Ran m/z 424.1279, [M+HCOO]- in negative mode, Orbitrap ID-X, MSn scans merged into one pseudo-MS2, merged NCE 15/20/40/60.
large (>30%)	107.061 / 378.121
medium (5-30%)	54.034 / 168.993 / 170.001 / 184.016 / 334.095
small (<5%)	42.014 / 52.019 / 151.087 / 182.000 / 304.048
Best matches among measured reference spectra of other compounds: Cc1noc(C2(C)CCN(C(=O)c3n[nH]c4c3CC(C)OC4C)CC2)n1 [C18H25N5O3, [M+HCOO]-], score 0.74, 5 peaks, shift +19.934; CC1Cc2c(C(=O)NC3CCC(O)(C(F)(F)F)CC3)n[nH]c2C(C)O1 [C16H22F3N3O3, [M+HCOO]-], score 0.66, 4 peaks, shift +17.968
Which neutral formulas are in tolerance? C18H22ClN3O4 (-0.5 ppm), C10H26ClN5O6S (+1.2 ppm), C18H28Cl2FNS (-1.7 ppm), C16H26FNO4S2 (+2.6 ppm), C9H21ClF3N9S (+4.1 ppm); 57 CHNOPSFCl formulas within 5 ppm
Chemical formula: C18H22ClN3O4
Losses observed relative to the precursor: CH2O2 (formic acid from the adduct) to 378.121
Putative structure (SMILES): C1(C)OC(C)Cc2c(C(=O)NCc3cc(Cl)c(OC)c(OC)c3)n[nH]c21
